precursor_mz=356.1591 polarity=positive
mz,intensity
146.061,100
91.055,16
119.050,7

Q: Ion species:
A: [M+H]+
Q: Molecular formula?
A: C17H20F3N3O2
Q: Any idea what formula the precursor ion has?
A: C17H21F3N3O2+
Q: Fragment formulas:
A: 146.061 C9H8NO+, 119.050 C8H7O+
Q: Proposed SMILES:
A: COc1ccc(CN2CC(NC(C)=O)CCC2C(F)(F)F)cc1C#N
Q: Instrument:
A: Bruker timsTOF Pro 2
Q: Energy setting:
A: 40 eV
Q: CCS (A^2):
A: 179.6
